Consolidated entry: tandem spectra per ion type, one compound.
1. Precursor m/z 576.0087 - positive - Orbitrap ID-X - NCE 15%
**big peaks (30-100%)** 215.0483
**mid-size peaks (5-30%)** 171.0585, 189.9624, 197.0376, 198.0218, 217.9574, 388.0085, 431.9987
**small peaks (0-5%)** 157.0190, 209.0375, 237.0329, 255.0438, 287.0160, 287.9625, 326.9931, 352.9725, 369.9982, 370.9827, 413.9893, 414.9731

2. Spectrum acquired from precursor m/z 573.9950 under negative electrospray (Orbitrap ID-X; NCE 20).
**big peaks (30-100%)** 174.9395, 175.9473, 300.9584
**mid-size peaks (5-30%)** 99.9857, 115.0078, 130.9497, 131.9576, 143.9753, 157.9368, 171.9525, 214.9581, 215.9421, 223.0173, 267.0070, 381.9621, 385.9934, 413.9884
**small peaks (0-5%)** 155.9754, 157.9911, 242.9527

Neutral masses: 575.0014 from 576.0087 as [M+H]+, 575.0023 from 573.9950 as [M-H]-.
FORMULA	C17H17N7O8S4
FRAGMENTS	from the [M-H]- precursor, 215.9421 C6H2NO4S2-, 175.9473 C4H2NO3S2-, 171.9525 C5H2NO2S2-, 115.0078 C2H3N4S-, 99.9857 C3H2NOS-
SMILES	COC1(NC(=O)C2SC(=C(C(N)=O)C(=O)O)S2)C(=O)N2C(C(=O)O)=C(CSc3nnnn3C)CSC21
NAME	cefotetan
